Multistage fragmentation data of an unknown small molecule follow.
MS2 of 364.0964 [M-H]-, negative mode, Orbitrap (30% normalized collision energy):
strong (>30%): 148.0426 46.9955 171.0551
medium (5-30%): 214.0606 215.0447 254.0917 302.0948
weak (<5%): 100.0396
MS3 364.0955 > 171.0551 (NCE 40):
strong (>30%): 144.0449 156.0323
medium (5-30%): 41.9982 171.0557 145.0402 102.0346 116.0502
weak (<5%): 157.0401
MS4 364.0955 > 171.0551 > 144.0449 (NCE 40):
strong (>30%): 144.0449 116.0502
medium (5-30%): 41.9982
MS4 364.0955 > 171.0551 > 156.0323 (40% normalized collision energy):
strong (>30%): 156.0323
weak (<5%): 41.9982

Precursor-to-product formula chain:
C16H18N3O5S- -(C6H11NO4S)-> C10H7N2O- -(CHN)-> C9H6NO-
C16H18N3O5S- -(C6H11NO4S)-> C10H7N2O- -(CH3)-> C9H4N2O-
FORMULA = C16H19N3O5S
CLASS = Carboxylic acids and derivatives
NAME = EiM07-17664
SMILES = CSCCC(NC(=O)C(C)n1c(=O)[nH]c2ccccc2c1=O)C(=O)O
